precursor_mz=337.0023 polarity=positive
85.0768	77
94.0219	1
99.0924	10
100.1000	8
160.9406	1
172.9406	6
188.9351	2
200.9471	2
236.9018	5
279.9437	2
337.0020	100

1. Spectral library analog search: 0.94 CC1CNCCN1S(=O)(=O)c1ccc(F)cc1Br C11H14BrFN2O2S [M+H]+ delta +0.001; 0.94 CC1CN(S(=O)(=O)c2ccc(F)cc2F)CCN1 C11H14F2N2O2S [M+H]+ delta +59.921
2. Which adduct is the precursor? [M+H]+
3. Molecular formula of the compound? C11H14BrFN2O2S
4. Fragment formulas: 100.1000 C5H12N2+; 99.0924 C5H11N2+; 85.0768 C4H9N2+
5. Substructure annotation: secondary amine, sulfonamide, benzene ring, piperazine, aryl fluoride, aryl bromide
6. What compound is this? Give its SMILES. CC1CNCCN1S(=O)(=O)c1c(F)cccc1Br
7. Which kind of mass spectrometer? Bruker timsTOF Pro 2
8. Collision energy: 20/40/60 eV combined
9. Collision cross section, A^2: 158.6
